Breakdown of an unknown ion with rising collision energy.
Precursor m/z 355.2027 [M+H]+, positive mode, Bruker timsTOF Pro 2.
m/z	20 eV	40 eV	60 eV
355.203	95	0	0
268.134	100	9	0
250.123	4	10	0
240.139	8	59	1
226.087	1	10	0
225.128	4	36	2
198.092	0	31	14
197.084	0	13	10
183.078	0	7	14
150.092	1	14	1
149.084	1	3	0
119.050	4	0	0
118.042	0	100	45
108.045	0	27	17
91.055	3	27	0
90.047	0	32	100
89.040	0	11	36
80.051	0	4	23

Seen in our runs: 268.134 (C17H18NO2+) tops the low-energy scan, 90.047 (C7H6+) tops the high-energy scan.
- What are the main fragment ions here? 268.134 C17H18NO2+; 240.139 C16H18NO+; 226.087 C14H12NO2+; 198.092 C13H12NO+; 197.084 C13H11NO+; 150.092 C9H12NO+; 118.042 C8H6O+; 108.045 C6H6NO+
- Chemical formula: C21H26N2O3
- Structure, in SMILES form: CCCOc1ccccc1NC(=O)c1ccc(CN2CCOCC2)cc1
